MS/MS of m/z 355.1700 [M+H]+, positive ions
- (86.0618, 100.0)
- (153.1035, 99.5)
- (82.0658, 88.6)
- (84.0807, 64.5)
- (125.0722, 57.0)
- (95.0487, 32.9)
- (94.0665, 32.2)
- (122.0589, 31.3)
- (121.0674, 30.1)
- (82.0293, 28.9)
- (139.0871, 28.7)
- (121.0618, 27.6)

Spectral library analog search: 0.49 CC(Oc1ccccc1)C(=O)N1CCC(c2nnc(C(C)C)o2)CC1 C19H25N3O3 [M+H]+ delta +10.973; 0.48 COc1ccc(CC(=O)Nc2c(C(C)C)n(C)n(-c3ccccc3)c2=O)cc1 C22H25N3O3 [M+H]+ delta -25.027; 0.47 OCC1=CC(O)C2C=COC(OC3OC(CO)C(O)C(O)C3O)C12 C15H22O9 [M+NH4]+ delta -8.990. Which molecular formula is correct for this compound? C17H26N2O4S. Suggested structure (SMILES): O=S(C)C1(CNC(=O)N2CCOCC2c2ccc(CC)o2)CCC1. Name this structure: 3-(5-ethylfuran-2-yl)-N-[(1-methanesulfinylcyclobutyl)methyl]morpholine-4-carboxamide. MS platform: Bruker timsTOF Pro 2. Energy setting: 60 eV. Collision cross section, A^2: 180.1.
